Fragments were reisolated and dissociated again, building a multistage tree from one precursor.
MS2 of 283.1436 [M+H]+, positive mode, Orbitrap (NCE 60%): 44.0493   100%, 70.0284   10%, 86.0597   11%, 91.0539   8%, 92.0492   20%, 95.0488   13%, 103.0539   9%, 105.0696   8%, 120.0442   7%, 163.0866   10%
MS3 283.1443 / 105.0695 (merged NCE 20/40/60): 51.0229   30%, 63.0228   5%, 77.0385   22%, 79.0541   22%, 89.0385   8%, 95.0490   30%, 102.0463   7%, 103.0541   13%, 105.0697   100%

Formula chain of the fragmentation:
C17H19N2O2+, minus C9H10N2O2 gives C8H9+
- Formula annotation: C17H18N2O2
- Structure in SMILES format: C1(c2ccccc2)COCCN1C(=O)Nc1ccccc1
